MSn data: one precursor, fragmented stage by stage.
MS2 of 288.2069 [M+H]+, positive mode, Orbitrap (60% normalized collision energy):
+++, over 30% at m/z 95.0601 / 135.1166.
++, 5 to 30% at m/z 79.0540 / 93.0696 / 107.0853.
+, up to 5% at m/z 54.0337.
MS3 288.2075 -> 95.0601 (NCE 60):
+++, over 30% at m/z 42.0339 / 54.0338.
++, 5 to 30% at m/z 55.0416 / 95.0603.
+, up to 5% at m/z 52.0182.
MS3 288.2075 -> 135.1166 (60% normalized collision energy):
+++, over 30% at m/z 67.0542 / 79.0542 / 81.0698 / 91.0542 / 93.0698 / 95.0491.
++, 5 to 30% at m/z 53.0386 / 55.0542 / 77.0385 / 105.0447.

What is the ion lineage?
C17H26N3O+ -(C12H19NO)-> C5H7N2+
C17H26N3O+ -(C7H11N3O)-> C10H15+
formula: C17H25N3O
smiles: CN(Cc1nccn1C)C(=O)C12CC3CC(CC(C3)C1)C2
